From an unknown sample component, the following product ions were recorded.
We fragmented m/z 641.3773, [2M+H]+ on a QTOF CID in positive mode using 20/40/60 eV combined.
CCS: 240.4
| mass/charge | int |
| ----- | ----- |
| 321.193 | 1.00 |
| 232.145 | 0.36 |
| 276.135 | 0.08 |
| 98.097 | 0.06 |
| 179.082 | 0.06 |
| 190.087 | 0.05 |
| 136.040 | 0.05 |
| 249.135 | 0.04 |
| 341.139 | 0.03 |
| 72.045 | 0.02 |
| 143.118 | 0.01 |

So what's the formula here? C16H24N4O3. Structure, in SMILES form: C(=O)(N(C)C)N1CCN(C(=O)c2ccn(C)c(=O)c2)C(C)(C)C1.
